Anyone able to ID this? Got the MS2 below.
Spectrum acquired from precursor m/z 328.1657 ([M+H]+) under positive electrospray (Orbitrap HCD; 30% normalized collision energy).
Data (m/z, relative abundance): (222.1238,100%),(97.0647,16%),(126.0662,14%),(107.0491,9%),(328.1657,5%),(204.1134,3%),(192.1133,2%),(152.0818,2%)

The [M+H]+ assignment implies a neutral mass of 328.1657 - 1.0073 = 327.1584 Da.
The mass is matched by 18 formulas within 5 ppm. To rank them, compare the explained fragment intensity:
C18H21N3O3 +0.4 ppm, 100%
C11H21N9OS -1.7 ppm, 100%
C13H22ClN7O +3.0 ppm, 100%
C15H22FN3O4 -3.1 ppm, 100%
Rather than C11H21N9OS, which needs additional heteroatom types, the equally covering C18H21N3O3 is selected (+0.4 ppm, RDBE 10).
Consistent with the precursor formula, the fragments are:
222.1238 C11H16N3O2+, loss of C7H6O
204.1134 C11H14N3O+, loss of C7H8O2
126.0662 C5H8N3O+, loss of C13H14O2
107.0491 C7H7O+, loss of C11H15N3O2
97.0647 C6H9O+, loss of C12H13N3O2
Fragment-to-structure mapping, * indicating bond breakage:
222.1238 *N(CC1(*)CCOCC1)c1nccc(CO)n1
126.0662 *N(*)c1nccc(CO)n1
107.0491 *Cc1ccccc1O*
97.0647 *CC1(*)CCOCC1
Taken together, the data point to (2-{4,5-dihydro-3H-spiro[1,4-benzoxazepine-2,4'-oxan]-4-yl}pyrimidin-4-yl)methanol (C18H21N3O3; c1cccc2c1OC1(CCOCC1)CN(c1nccc(CO)n1)C2).
